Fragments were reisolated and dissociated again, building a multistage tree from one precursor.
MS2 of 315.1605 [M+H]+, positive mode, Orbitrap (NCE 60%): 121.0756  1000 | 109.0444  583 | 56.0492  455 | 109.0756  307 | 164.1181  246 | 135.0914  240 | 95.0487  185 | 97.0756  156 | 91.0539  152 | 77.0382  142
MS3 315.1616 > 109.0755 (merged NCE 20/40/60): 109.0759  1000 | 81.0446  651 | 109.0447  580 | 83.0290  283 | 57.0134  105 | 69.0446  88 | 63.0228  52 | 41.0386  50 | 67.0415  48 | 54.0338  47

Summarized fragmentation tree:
C17H20FN4O+ -(C11H11FN2O)-> C6H9N2+
{"formula": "C17H19FN4O", "smiles": "O=C(NCc1ccc(F)cc1)N1CCn2nc(C3CC3)cc2C1"}
